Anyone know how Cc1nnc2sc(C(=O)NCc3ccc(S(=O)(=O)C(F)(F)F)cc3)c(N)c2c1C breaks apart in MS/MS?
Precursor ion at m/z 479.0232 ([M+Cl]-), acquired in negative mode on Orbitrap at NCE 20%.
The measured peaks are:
mz[263.9940]=14 | mz[443.0446]=100 C17H14F3N4O3S2-
